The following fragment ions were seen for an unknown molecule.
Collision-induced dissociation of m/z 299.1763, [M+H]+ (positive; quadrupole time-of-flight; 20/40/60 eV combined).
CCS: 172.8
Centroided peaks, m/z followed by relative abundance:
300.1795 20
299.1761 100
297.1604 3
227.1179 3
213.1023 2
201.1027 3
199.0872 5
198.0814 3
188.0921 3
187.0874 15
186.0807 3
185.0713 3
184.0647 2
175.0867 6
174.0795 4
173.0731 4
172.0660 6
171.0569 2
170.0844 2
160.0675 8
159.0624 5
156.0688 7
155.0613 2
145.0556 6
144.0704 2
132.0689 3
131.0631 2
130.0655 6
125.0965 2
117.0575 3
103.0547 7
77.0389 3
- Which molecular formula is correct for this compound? C18H22N2O2
- Structure, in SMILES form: c1ccc(OC)c2ccnc(N3CCC(C4(O)CC4)CC3)c12
- Common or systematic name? 1-[1-(5-methoxyisoquinolin-1-yl)piperidin-4-yl]cyclopropan-1-ol
